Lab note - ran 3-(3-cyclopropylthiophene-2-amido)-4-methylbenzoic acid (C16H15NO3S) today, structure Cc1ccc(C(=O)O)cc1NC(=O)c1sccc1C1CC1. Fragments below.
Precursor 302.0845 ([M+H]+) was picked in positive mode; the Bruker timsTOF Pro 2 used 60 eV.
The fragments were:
faint, ≤ 5 %: 91.055 [C7H7+] 121.011 [C7H5S+] 125.006 [C6H5OS+] 198.036
moderate, 5–30 %: 97.011 [C5H5S+] 107.050 [C7H7O+] 151.022 [C8H7OS+]
intense, > 30 %: 77.039 [C6H5+] 79.055 [C6H7+] 123.027 [C7H7S+]
